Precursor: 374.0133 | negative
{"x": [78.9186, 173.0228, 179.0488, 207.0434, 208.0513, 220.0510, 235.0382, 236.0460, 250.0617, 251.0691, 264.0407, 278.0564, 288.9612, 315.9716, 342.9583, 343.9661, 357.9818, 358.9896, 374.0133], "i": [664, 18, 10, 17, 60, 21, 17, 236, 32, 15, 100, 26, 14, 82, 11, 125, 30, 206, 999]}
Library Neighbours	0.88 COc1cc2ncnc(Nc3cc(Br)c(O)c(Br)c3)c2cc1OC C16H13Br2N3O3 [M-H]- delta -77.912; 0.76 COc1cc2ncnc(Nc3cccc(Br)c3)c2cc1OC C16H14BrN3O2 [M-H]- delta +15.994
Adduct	[M-H]-
Neutral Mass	375.0219
Formula	C16H14BrN3O3
Fragments	358.9896 C15H10BrN3O3-; 343.9661 C14H7BrN3O3-; 78.9186 Br-
Diagnostic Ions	78.9186 = bromide
Class	Diazanaphthalenes / Benzodiazines
Smiles	COc1cc2ncnc(Nc3ccc(O)c(Br)c3)c2cc1OC
Name	WHI-P154
Instrument	Orbitrap ID-X, MSn scans merged into one pseudo-MS2
Collision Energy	NCE 20/30/40/45/60 merged
